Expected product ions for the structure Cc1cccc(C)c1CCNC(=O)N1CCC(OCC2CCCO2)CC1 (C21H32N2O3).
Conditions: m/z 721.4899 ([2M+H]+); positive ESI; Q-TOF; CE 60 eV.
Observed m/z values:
84.0814  100; 259.1809  65; 110.0603  37; 186.1495  37; 212.1314  24; 85.0648  23; 133.1018  10; 168.1393  8; 128.0713  6; 112.0753  4; 85.0745  3; 105.0716  2
Ion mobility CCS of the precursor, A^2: 279.5
